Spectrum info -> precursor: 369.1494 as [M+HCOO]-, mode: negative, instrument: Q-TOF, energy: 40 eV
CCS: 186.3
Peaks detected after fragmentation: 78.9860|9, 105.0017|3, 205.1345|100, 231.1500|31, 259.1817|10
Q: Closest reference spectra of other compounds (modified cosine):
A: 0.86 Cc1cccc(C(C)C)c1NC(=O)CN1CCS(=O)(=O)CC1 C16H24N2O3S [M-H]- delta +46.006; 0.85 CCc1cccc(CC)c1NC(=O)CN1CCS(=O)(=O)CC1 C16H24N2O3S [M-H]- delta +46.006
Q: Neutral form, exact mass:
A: 324.1508
Q: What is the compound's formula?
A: C16H24N2O3S
Q: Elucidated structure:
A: Cc1ccc(C(C)NC(=O)CN2CCS(=O)(=O)CC2)cc1C
